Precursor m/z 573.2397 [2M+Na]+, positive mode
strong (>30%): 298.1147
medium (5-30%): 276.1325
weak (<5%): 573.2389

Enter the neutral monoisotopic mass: 275.1245
Which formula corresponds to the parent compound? C12H16F3N3O
MS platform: Bruker timsTOF Pro 2
CE: 20 eV
CCS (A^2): 230.6
